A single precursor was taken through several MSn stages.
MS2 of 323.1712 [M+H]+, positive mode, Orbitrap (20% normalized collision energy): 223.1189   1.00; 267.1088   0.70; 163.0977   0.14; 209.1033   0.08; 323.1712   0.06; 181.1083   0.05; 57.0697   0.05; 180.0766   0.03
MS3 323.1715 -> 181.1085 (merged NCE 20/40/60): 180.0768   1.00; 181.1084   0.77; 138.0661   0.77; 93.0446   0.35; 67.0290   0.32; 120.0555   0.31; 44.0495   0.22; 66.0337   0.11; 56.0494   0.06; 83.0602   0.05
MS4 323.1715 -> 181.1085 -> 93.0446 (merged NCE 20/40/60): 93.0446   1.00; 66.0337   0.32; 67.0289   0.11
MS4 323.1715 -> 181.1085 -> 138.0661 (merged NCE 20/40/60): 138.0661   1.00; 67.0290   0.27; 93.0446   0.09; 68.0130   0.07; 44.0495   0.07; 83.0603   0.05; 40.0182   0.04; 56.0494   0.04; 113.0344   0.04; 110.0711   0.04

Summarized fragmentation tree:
C15H23N4O4+ -(C7H10O3)-> C8H13N4O+ -(C3H8N2O)-> C5H5N2+
C15H23N4O4+ -(C7H10O3)-> C8H13N4O+ -(C2H5N)-> C6H8N3O+
{"formula": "C15H22N4O4", "smiles": "COC(=O)c1cncc(N2CCN(C(=O)OC(C)(C)C)CC2)n1"}
